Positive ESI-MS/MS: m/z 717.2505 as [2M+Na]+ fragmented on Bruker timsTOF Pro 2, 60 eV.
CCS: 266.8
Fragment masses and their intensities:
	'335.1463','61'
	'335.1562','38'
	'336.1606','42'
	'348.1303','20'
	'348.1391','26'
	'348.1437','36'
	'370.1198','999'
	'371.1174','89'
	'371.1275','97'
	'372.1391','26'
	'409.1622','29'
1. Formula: C17H21N3O3S
2. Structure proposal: c1nc(-c2ccncc2)sc1C(=O)OCC(=O)N(C(C)C)C(C)C
